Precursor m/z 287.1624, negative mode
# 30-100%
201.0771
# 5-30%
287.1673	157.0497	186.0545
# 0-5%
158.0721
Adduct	[M-H]-
Formula	C14H20N6O
Groups	primary amine; urea; pyridine; pyrrolidine
Smiles	CC(C)c1nnc2ccc(NC(=O)N3CCC(N)C3)cn12
Instrument	Bruker timsTOF Pro 2
Collision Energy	40 eV
Ccs	176.7
